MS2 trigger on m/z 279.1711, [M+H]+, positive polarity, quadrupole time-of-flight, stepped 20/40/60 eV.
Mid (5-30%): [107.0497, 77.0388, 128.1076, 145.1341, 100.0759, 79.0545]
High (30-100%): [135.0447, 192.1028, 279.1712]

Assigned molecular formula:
C15H22N2O3
Which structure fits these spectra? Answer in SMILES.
Cc1ccc(O)c(C(=O)NCCCN2CCOCC2)c1
